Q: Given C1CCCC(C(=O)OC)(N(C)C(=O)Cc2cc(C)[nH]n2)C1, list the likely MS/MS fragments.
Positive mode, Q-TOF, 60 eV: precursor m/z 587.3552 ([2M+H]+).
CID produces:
262.1554:9 234.1606:68 203.1182:13 172.1335:9 123.0561:3 112.1127:100 95.0610:19
